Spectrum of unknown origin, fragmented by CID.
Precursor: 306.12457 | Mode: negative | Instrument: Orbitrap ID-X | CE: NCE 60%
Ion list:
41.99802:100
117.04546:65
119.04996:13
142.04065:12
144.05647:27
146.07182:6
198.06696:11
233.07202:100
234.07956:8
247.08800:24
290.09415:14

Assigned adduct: [M-H]-. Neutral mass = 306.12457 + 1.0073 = 307.1318 Da.
Got 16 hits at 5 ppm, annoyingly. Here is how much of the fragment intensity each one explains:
C8H15F2N9O2 +0.6 ppm, 90%
C18H17N3O2 -0.7 ppm, 100%
C9H19FN7O2P -1.1 ppm, 90%
C11H14FN9O +4.3 ppm, 96%
C18H17N3O2 accounts for m/z 290.09415 as C17H12N3O2-, something the runner-up C11H14FN9O cannot do.
The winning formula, C18H17N3O2, shows a -0.7 ppm deviation and RDBE 12.
My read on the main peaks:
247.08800 C16H11N2O-, loss of C2H5NO
233.07202 C15H9N2O-, loss of C3H7NO
144.05647 C8H6N3-, loss of C10H10O2
117.04546 C7H5N2-, loss of C11H11NO2
41.99802 CNO-, loss of C17H16N2O; cyanate
Everything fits COc1ccc(C2Nc3ccccc3NC3=C2C(=O)NC3)cc1, a C18H17N3O2 molecule.
Compound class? Organoheterocyclic compounds / Benzodiazepines
